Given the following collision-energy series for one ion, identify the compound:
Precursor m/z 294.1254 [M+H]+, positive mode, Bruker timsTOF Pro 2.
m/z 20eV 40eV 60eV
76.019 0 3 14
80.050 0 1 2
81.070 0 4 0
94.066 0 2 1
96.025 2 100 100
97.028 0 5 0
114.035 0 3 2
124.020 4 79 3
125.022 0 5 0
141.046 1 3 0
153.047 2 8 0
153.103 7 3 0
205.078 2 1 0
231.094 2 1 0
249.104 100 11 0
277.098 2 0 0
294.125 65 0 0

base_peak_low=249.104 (C13H14FN2O2+); base_peak_high=96.025 (C5H3FN+)
FORMULA: C14H16FN3O3
SMILES: NC(=O)C12CCOCC1CN(C(=O)c1ccc(F)cn1)C2
NAME: (3aR,7aR)-2-(5-fluoropyridine-2-carbonyl)-octahydropyrano[3,4-c]pyrrole-7a-carboxamide
